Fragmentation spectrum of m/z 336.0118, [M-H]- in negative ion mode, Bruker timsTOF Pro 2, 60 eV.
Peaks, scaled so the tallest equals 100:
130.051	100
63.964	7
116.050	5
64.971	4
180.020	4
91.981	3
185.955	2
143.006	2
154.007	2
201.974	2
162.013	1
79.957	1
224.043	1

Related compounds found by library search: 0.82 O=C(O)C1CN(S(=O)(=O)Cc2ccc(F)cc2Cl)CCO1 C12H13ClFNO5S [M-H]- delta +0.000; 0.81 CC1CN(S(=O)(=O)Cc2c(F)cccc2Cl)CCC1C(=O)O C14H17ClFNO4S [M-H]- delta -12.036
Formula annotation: C12H13ClFNO5S
functional_groups: carboxylic acid, sulfonamide, benzene ring, morpholine, aryl fluoride, aryl chloride
Annotation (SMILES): O=C(O)C1CN(S(=O)(=O)Cc2c(F)cccc2Cl)CCO1
Which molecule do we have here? 4-[(2-chloro-6-fluorophenyl)methanesulfonyl]morpholine-2-carboxylic acid
